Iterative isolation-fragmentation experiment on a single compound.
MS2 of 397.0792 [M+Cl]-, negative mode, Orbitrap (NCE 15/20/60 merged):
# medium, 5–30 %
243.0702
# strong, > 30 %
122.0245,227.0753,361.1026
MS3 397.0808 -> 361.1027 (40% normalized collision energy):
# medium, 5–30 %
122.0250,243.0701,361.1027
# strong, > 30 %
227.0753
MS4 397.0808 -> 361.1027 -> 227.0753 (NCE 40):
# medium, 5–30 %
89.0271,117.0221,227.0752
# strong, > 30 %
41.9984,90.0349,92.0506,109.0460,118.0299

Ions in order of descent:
C18H19ClFN2O3S- -(ClH)-> C18H18FN2O3S-
1. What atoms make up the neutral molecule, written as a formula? C18H19FN2O3S
2. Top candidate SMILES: Cc1cc(C(=O)Nc2ccc(S(=O)(=O)N3CCCC3)cc2)ccc1F
